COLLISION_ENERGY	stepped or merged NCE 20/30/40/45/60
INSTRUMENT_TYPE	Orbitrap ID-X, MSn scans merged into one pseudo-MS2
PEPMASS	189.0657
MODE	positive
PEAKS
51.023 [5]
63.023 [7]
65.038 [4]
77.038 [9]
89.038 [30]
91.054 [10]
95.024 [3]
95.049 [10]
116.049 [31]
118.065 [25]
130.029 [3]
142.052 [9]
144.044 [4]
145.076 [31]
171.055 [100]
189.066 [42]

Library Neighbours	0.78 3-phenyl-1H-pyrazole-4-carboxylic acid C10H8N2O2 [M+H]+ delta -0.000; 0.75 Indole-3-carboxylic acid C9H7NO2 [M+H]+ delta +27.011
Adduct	[M+H]+
Neutral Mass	188.0586
Candidate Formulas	C10H8N2O2 (-0.8 ppm), C7H12ClF3 (+2.5 ppm), C5H9ClN6 (+3.7 ppm)
Formula	C10H8N2O2
Fragments	171.055 C10H7N2O+; 145.076 C9H9N2+; 77.038 C6H5+
Class	Organoheterocyclic compounds > Azoles
Groups	carboxylic acid, benzene ring, pyrazole
Smiles	O=C(O)c1ccnn1-c1ccccc1
Name	1-phenyl-1H-pyrazole-5-carboxylic acid
